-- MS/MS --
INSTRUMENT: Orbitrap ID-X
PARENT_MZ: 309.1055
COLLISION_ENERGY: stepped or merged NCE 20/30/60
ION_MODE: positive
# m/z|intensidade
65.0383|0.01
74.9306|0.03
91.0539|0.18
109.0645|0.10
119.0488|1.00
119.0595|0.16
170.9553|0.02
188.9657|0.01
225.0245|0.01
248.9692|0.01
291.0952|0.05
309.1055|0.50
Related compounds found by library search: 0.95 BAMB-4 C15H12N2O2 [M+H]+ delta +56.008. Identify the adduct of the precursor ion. [M+H]+. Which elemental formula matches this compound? C18H16N2OS. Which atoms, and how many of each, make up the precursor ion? C18H17N2OS+. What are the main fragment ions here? 291.0952 C18H15N2S+; 119.0488 C8H7O+; 91.0539 C7H7+. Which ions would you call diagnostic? 91.0539 = benzyl/tropylium. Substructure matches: amide, benzene ring, thiazole. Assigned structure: Cc1ccc(C(=O)Nc2ncc(Cc3ccccc3)s2)cc1.
